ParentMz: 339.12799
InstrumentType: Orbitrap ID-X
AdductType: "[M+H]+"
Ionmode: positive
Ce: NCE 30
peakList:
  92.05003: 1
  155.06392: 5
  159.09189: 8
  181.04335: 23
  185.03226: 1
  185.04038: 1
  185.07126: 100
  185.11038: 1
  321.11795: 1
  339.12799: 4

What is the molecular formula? C18H18N4OS
In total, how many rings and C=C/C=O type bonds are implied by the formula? 12
Structure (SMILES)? O=C(Nc1nc2c(s1)CCCC2)c1cccn1Cc1ccncc1
